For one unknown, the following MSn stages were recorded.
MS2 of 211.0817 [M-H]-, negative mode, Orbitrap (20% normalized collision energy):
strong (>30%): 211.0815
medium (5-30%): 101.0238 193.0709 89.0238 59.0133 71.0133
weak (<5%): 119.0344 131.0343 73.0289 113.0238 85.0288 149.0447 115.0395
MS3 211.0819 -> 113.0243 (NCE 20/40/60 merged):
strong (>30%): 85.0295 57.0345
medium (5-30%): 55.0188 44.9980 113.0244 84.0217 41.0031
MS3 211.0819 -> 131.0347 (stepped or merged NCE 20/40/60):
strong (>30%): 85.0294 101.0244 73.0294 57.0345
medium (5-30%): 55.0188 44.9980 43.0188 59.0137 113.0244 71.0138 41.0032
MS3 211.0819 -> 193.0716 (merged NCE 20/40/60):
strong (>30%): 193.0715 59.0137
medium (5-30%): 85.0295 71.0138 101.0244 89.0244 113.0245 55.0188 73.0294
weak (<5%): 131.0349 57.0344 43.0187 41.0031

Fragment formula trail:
C7H15O7- -(C2H10O4)-> C5H5O3-
C7H15O7- -(C2H8O3)-> C5H7O4-
C7H15O7- -(H2O)-> C7H13O6-
From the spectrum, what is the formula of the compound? C7H16O7
Can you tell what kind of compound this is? Organic oxygen compounds > Organooxygen compounds
What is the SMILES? OCC(O)C(O)C(O)C(O)C(O)CO
Compound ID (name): Perseitol
Where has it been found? Scurrula fusca
